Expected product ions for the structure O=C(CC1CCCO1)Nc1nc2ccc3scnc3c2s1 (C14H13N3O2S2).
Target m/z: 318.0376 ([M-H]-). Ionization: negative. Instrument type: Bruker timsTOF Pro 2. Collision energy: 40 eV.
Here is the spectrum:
big peaks (over 30%): 205.9850 [C8H4N3S2-]. mid-size peaks (5 to 30%): 173.0055 / 178.9743 / 204.9770. small peaks (up to 5%): 318.0370 [C14H12N3O2S2-].
Ion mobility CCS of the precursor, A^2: 188.1
